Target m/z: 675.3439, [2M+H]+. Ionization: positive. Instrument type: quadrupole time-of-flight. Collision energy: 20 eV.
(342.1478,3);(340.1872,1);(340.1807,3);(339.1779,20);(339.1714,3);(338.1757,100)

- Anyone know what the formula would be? C21H23NO3
- Sum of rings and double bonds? 11
